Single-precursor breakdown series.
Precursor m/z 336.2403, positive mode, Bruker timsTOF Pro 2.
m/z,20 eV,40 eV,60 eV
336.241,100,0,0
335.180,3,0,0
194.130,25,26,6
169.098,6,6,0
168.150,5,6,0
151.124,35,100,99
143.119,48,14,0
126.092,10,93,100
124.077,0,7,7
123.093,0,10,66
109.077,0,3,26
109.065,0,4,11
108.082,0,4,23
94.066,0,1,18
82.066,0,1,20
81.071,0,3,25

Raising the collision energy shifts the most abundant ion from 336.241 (C17H30N5O2+) to 126.092 (C7H12NO+).
Question: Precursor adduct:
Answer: [M+H]+
Question: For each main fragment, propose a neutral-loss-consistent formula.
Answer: 194.130 C10H16N3O+; 151.124 C9H15N2+; 143.119 C7H15N2O+; 126.092 C7H12NO+; 123.093 C7H11N2+; 109.077 C6H9N2+; 109.065 C7H9O+; 108.082 C7H10N+
Question: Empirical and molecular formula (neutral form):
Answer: C17H29N5O2
Question: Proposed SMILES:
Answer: Cc1nn(C)c(C)c1CC(C)NC(=O)N1CCCC(CC(N)=O)C1
